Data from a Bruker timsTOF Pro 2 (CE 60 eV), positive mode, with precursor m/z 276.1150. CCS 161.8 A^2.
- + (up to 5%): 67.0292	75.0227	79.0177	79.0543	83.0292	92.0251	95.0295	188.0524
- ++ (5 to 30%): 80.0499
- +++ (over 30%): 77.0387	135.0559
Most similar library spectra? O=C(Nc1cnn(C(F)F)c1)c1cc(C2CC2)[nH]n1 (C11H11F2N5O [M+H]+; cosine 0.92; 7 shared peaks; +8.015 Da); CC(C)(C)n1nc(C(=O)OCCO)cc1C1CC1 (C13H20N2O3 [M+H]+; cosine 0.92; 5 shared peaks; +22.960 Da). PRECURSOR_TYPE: [M+H]+. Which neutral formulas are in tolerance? C14H14FN3O2 (+2.6 ppm), C12H19FNO3P (-3.4 ppm), C9H20F2NO4P (-7.6 ppm); 23 CHNOPSFCl formulas within 10 ppm. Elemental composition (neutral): C14H14FN3O2. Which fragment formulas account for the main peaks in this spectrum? 135.0559 C7H7N2O+, 77.0387 C6H5+, 67.0292 C3H3N2+. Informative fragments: 77.0387 = phenyl. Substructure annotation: amide, methoxy, benzene ring, pyrazole, aryl fluoride. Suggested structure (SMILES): COc1cc(F)ccc1NC(=O)c1cc(C2CC2)[nH]n1. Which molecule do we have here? 5-cyclopropyl-N-(4-fluoro-2-methoxyphenyl)-1H-pyrazole-3-carboxamide.
